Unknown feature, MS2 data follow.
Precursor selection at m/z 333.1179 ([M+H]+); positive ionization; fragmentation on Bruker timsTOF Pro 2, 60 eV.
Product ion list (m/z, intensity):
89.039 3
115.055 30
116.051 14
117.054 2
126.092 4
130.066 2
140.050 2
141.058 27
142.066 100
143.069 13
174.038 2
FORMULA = C19H16N4S
NAME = 8-({[5-(4-methylphenyl)-4H-1,2,4-triazol-3-yl]sulfanyl}methyl)quinoline
SMILES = Cc1ccc(-c2nnc(SCc3cccc4cccnc34)[nH]2)cc1
